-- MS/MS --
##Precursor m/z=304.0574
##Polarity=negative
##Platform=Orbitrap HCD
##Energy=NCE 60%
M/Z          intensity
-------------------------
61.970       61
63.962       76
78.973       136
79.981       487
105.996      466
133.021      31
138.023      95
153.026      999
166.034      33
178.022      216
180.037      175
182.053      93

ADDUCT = [M-H]-
FORMULA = C11H13F2N3O3S
SMILES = COCCS(=O)(=O)NCc1nc2c(F)c(F)ccc2[nH]1
